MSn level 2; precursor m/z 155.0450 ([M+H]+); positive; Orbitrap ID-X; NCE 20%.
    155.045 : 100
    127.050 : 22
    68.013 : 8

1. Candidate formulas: C4H8F2N2S (+0.6 ppm), C6H6N2O3 (-0.8 ppm)
2. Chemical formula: C6H6N2O3
3. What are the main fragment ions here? 127.050 C5H7N2O2+
4. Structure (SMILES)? OC(=O)c1cc(OC)cnn1
